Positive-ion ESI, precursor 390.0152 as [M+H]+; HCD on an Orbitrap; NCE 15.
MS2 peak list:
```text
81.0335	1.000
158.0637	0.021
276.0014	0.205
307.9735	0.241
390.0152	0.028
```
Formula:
C16H17Cl2NO2S2
Give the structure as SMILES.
O=C(CSCc1c(Cl)cccc1Cl)NCCSCc1ccco1
